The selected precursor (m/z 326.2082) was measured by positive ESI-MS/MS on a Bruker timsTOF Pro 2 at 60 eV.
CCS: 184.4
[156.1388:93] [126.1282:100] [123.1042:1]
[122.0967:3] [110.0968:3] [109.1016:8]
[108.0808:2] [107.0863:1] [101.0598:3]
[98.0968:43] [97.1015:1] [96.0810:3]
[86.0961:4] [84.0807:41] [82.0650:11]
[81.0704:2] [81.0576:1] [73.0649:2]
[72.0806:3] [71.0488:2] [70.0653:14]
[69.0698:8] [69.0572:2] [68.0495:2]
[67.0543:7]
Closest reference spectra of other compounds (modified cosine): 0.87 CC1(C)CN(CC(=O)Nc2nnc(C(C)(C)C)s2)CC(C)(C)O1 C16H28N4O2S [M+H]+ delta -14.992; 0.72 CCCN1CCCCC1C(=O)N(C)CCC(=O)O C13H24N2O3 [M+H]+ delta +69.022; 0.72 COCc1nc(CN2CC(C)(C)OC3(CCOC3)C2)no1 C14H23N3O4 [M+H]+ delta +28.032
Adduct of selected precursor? [M+H]+
What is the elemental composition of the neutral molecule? C16H27N3O4
Fragment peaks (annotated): 156.1388 C9H18NO+; 126.1282 C8H16N+; 109.1016 C8H13+; 98.0968 C6H12N+; 84.0807 C5H10N+; 82.0650 C5H8N+; 70.0653 C4H8N+; 69.0698 C5H9+
Common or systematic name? 4-{[5-(3-methoxyoxolan-3-yl)-1,3,4-oxadiazol-2-yl]methyl}-2,2,6,6-tetramethylmorpholine
What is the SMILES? C1N(Cc2nnc(C3(OC)CCOC3)o2)CC(C)(C)OC1(C)C
